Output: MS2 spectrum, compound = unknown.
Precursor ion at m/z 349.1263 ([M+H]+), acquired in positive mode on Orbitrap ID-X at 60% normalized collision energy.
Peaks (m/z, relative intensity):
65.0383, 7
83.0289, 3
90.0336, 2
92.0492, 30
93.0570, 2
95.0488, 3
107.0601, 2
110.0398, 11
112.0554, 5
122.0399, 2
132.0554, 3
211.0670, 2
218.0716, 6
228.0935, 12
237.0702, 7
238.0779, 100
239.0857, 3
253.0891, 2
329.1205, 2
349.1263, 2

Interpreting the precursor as [M+H]+ gives M = 349.1263 - 1.0073, i.e. 348.1190 Da.
Within 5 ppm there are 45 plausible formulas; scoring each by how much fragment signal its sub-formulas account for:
C11H17FN6O6 -1.0 ppm, 97%
C20H14F2N4 +1.1 ppm, 98%
C10H12F4N10 +2.2 ppm, 98%
Product-ion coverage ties C20H14F2N4 with C10H12F4N10; formula assigned as C20H14F2N4 (+1.1 ppm, RDBE 15).
Fragments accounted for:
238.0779 C14H9FN3+, loss of C6H6FN
218.0716 C14H8N3+, loss of C6H7F2N
112.0554 C6H7FN+, loss of C14H8FN3
110.0398 C6H5FN+, loss of C14H10FN3
92.0492 C6H6N+, loss of C14H9F2N3
Taken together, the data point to N2,N3-bis(4-fluorophenyl)quinoxaline-2,3-diamine (C20H14F2N4; Fc1ccc(Nc2nc3ccccc3nc2Nc2ccc(F)cc2)cc1).
